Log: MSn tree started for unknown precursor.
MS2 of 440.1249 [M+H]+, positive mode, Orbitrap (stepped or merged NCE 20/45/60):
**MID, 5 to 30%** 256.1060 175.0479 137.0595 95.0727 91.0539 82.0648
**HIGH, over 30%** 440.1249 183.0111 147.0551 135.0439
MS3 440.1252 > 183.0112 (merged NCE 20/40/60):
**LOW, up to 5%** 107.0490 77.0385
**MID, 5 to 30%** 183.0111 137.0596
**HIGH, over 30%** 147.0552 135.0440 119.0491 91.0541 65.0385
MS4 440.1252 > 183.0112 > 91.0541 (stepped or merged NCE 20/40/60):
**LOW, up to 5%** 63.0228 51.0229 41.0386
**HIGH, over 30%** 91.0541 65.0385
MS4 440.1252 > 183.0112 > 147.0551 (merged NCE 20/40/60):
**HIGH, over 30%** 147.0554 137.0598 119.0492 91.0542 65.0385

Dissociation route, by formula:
C20H21F3N3O3S+ -(C12H14F3N3)-> C8H7O3S+ -(CO3S)-> C7H7+
Formula: C20H20F3N3O3S
Smiles: O=S(=O)(c1ccc2c(c1)CCO2)N1CCC2CN(c3ccc(C(F)(F)F)cn3)CC21
